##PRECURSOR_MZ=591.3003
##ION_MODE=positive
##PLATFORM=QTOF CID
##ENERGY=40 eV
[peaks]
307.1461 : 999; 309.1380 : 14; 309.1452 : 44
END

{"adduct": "[2M+Na]+", "neutral_mass": "284.1558", "formula": "C14H24N2O2S"}
